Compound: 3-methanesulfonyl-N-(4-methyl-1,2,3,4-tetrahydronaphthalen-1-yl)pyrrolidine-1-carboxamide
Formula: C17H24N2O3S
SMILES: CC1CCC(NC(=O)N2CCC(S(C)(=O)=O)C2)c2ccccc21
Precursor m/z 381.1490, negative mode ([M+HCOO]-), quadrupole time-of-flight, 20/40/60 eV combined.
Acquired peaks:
<peaks>
- (63.963 7%) "O2S-"
- (78.986 78%) "CH3O2S-"
- (203.119 19%) "C12H15N2O-"
- (335.142 100%) "C17H23N2O3S-"
</peaks>
